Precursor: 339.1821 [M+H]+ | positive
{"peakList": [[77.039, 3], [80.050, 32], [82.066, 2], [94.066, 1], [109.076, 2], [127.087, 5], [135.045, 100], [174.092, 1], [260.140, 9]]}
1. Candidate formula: C19H22N4O2
2. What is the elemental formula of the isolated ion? C19H23N4O2+
3. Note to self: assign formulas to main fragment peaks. 260.140 C14H18N3O2+, 80.050 C5H6N+, 77.039 C6H5+
4. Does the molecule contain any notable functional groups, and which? methoxy; tertiary amine; benzene ring; piperidine
5. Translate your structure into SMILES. COc1ccccc1-c1nc(C2CCN(Cc3cc[nH]c3)CC2)no1
6. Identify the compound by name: 4-[5-(2-methoxyphenyl)-1,2,4-oxadiazol-3-yl]-1-[(1H-pyrrol-3-yl)methyl]piperidine
7. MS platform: Bruker timsTOF Pro 2
8. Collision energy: 40 eV
9. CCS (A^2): 179.2
